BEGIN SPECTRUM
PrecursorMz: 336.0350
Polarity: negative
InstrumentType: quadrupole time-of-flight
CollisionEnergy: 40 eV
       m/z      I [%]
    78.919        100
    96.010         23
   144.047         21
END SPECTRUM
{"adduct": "[M-H]-", "formula": "C14H16BrN3O2", "smiles": "Cc1cc(CNC(=O)NCc2cccc(C)c2Br)on1"}
